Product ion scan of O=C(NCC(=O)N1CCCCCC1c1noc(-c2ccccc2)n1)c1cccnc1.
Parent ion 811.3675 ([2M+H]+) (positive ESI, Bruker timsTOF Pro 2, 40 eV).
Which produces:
ion 98.0950: 6 (C6H12N+), ion 161.0927: 4, ion 161.0975: 14, ion 244.1450: 100 (C14H18N3O+), ion 245.1552: 4
Collision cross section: 282.8
